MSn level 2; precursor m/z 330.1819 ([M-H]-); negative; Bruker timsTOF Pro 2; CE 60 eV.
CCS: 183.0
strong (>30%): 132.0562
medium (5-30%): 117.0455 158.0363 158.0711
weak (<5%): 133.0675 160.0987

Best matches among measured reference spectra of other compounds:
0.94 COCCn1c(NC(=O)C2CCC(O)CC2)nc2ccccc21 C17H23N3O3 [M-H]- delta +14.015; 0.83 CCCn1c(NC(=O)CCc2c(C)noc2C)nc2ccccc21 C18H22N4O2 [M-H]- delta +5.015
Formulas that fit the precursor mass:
C16H27F2N3S (-0.6 ppm), C18H25N3O3 (-1.3 ppm), C10H27ClFN7O2 (-2.1 ppm), C18H25F4N (-9.5 ppm); 24 CHNOPSFCl formulas within 10 ppm
Chemical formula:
C18H25N3O3
Q: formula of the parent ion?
C18H24N3O3-
Give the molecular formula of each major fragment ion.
158.0711 C9H8N3-; 158.0363 C8H4N3O-; 132.0562 C7H6N3-; 117.0455 C7H5N2-
Unsaturation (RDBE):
8
Structure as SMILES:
CCC1OCCCC1C(=O)Nc1nc2ccccc2n1CCOC
What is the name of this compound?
2-ethyl-N-[1-(2-methoxyethyl)-1H-1,3-benzodiazol-2-yl]oxane-3-carboxamide
